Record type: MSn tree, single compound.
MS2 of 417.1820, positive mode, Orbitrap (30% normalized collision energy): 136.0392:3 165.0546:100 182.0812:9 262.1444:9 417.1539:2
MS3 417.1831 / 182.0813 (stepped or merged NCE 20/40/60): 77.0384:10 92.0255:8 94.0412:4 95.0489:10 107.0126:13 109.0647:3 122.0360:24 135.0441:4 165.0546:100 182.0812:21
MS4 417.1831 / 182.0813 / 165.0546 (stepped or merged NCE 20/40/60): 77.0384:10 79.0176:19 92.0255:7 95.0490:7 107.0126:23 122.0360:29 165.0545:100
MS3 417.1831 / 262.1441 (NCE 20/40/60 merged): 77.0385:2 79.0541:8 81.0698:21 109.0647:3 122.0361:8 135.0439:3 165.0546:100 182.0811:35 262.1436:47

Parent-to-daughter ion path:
C22H26FN2O5+, minus C13H14FNO2 gives C9H12NO3+, minus H3N gives C9H9O3+
C22H26FN2O5+, minus C7H6FNO2 gives C15H20NO3+
adduct	[M+H]+
formula	C22H25FN2O5
smiles	COc1ccc(C(=O)NC2CCCC(OC(=O)Nc3ccc(F)cc3)C2)c(OC)c1
